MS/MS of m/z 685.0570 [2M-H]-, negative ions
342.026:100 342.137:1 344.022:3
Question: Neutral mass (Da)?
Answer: 343.0326
Question: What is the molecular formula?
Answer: C14H11F2NO5S
Question: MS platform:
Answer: Bruker timsTOF Pro 2
Question: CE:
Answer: 20 eV
Question: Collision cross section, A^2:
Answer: 231.9
